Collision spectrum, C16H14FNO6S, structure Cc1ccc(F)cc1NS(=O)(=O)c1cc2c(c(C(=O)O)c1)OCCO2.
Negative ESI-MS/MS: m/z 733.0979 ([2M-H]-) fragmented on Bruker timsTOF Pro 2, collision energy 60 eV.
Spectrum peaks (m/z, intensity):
dominant [>30%]: 124.057	188.018	322.055 | minor [<5%]: 197.997	198.002
Ion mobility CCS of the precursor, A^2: 243.1
